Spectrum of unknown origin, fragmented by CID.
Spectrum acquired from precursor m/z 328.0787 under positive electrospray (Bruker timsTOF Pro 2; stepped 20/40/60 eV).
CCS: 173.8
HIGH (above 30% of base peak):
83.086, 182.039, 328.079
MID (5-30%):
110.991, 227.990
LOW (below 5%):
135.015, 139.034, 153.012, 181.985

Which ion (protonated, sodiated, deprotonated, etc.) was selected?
[M+H]+
Formula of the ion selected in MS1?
C13H18N3O3S2+
Which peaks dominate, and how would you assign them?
227.990 C7H6N3O2S2+; 182.039 C7H8N3OS+; 110.991 C5H3OS+; 83.086 C6H11+
Which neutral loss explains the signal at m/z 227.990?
C6H12O
MolecularFormula:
C13H17N3O3S2
Equivalents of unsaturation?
7
Inferred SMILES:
CC1(CS(=O)(=O)NCc2noc(-c3cccs3)n2)CCC1
